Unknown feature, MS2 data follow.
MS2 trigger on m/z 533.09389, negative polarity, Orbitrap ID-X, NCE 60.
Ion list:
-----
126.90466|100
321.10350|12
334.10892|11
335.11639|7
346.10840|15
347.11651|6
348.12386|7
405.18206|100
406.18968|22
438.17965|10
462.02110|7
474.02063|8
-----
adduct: [M-H]-
formula: C25H23IN6
smiles: CN1CCN(c2ccc3nc(-c4ccc5nc(-c6ccccc6I)[nH]c5c4)[nH]c3c2)CC1
name: ortho-iodoHoechst 33258
